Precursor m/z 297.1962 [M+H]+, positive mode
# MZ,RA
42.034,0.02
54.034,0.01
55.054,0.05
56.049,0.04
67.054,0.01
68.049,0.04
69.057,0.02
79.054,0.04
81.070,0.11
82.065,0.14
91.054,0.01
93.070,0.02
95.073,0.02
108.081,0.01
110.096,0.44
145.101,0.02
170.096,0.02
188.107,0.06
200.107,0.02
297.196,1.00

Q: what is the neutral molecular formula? C19H24N2O
Assign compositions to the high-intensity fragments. 188.107 C12H14NO+, 110.096 C7H12N+, 82.065 C5H8N+, 81.070 C6H9+, 79.054 C6H7+, 68.049 C4H6N+, 56.049 C3H6N+, 55.054 C4H7+
Into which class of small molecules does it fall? Organoheterocyclic compounds > Isoquinolines and derivatives > Isoquinolones and derivatives
In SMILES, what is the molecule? O=C1c2cccc3c2C(CCC3)CN1C1CN2CCC1CC2
Molecule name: Palonosetron
Instrument: Orbitrap ID-X
CE: NCE 20/45/60 merged
